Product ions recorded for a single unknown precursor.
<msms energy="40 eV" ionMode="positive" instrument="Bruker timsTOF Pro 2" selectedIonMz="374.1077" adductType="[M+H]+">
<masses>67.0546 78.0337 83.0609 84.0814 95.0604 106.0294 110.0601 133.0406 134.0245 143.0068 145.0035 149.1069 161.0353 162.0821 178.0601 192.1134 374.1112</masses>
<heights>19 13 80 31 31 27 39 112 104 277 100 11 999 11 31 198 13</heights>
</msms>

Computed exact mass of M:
373.0993
Annotate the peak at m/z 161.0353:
C8H5N2O2+
Anyone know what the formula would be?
C19H17ClFN3O2
Report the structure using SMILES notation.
C(c1c(F)cccc1Cl)C1CCCN1C(=O)c1cnc2onc(C)c2c1
